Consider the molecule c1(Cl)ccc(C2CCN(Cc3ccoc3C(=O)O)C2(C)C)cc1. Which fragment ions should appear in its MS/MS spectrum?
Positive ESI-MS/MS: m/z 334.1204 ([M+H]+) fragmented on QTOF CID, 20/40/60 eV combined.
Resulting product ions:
above 30% of base peak: 125.022	334.121 [C18H21ClNO3+]
5-30%: 109.029 [C6H5O2+]	136.040 [C7H6NO2+]	151.032 [C9H8Cl+]	154.051 [C7H8NO3+]
below 5%: 97.029 [C5H5O2+]	193.079 [C12H14Cl+]
CCS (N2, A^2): 176.2
